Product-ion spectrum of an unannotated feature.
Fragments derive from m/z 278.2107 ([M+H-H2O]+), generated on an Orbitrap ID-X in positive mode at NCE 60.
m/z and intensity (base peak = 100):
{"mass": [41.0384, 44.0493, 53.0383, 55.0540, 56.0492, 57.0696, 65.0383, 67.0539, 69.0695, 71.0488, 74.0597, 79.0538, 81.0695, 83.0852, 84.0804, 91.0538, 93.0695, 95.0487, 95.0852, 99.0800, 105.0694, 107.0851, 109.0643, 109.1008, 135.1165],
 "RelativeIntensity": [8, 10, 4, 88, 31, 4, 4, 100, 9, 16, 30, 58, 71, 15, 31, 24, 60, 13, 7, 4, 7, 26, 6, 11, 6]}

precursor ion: C17H28NO2+
fragments: 81.0695 C6H9+; 67.0539 C5H7+; 55.0540 C4H7+
formula: C17H29NO3
rdbe: 4
groups: amide; alcohol
smiles: CC(O)(CC(=O)NC1CCOC2(CCCCC2)C1)C1CC1
